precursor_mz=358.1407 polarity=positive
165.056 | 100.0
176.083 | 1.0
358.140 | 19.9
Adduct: [M+H]+
Formula: C18H19N3O5
Fragments: 165.056 C9H9O3+
Name: 5-[2-(2,5-dimethoxybenzoyl)-2-azabicyclo[2.1.1]hexan-5-yl]-1,3-oxazole-4-carboxamide
Smiles: COc1ccc(OC)c(C(=O)N2CC3CC2C3c2ocnc2C(N)=O)c1
Instrument: Bruker timsTOF Pro 2
Collision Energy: 20 eV
Ccs: 174.4
